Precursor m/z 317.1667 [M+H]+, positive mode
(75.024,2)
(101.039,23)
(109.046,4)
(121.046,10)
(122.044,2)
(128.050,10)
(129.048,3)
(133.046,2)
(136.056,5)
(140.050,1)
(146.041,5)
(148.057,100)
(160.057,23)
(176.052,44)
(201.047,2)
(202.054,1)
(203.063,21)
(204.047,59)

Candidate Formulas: C18H21FN2O2 (+2.3 ppm), C8H22F2N8OS (-3.5 ppm), C10H26ClFN6S (-5.7 ppm), C14H27ClF2O3 (-7.1 ppm), C11H26F2N4S2 (+8.6 ppm); 34 CHNOPSFCl formulas within 10 ppm
Formula: C18H21FN2O2
Precursor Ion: C18H22FN2O2+
Fragments: 204.047 C11H7FNO2+; 203.063 C11H8FN2O+; 176.052 C10H7FNO+; 160.057 C10H7FN+; 148.057 C9H7FN+
Smiles: Cc1cc(F)cc2c(=O)c(C(=O)NC3CCCC3(C)C)c[nH]c12
Instrument: Bruker timsTOF Pro 2
Collision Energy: 60 eV
Ccs: 178.1
